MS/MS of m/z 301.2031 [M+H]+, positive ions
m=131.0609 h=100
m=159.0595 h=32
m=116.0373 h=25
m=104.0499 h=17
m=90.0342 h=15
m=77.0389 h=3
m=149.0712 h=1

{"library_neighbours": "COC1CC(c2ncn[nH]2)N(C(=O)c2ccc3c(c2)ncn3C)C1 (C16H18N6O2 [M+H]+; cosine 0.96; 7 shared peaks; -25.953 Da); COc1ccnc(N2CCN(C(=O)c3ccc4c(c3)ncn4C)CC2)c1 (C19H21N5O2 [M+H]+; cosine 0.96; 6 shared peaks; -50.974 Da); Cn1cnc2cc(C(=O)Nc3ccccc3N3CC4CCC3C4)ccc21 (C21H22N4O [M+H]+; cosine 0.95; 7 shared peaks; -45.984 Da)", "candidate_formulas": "C14H25FN4O2 (-1.1 ppm), C17H24N4O (+2.7 ppm), C16H29ClN2O (-3.4 ppm), C10H21FN10 (+7.8 ppm); 11 CHNOPSFCl formulas within 10 ppm", "formula": "C17H24N4O", "groups": "amide, tertiary amine, benzene ring, piperazine, imidazole", "smiles": "CCC(C)N1CCN(C(=O)c2ccc3c(c2)ncn3C)CC1", "name": "5-[4-(butan-2-yl)piperazine-1-carbonyl]-1-methyl-1H-1,3-benzodiazole", "instrument": "Bruker timsTOF Pro 2", "collision_energy": "60 eV", "ccs": "179.5"}
